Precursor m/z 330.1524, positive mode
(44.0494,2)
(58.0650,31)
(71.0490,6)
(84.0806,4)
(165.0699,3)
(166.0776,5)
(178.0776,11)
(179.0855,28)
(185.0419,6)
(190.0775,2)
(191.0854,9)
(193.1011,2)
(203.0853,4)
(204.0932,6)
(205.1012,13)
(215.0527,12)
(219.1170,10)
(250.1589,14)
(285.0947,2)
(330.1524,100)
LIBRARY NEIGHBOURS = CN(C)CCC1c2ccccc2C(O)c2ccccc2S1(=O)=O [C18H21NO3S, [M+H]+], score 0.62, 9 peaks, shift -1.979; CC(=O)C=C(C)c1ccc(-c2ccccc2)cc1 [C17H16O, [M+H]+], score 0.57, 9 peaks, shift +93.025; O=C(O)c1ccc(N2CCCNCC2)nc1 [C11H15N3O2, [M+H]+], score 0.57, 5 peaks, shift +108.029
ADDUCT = [M+H]+
FORMULA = C19H23NO2S
FRAGMENTS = 250.1589 C18H20N+, 179.0855 C14H11+, 58.0650 C3H8N+
GROUPS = sulfone, tertiary amine, benzene ring
SMILES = CN(C)CCCC1c2ccccc2-c2ccccc2CS1(=O)=O
INSTRUMENT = Orbitrap ID-X
COLLISION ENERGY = stepped or merged NCE 20/45/60
